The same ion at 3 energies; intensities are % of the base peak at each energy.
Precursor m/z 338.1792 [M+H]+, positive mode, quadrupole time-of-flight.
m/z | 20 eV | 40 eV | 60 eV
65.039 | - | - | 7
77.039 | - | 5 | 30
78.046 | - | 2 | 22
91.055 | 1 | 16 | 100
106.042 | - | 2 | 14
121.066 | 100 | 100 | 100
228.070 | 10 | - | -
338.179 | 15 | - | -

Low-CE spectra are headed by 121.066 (C8H9O+); high-CE spectra are headed by 91.055 (C7H7+).
Identify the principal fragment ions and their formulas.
228.070 C10H14NO3S+, 121.066 C8H9O+, 106.042 C7H6O+, 91.055 C7H7+, 78.046 C6H6+, 77.039 C6H5+
Suggest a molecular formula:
C18H27NO3S
Structural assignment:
COc1cccc(CS(=O)CC(=O)NC2CCCCCCC2)c1
